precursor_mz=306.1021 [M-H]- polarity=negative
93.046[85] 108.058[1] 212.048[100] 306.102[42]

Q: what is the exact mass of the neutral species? 307.1088
Formulas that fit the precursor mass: C8H18ClN9S (-0.2 ppm), C15H18ClN3O2 (+2.0 ppm), C21H13N3 (-5.1 ppm), C12H22ClN3O2S (-9.0 ppm), C10H20F3NO4S (+9.3 ppm); 42 CHNOPSFCl formulas within 10 ppm
Formula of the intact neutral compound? C15H18ClN3O2
Report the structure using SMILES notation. CC(C)Oc1ccc(C(=O)NC(C)c2cc[nH]n2)c(Cl)c1
Instrument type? Bruker timsTOF Pro 2
Which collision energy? 20 eV
CCS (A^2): 177.8
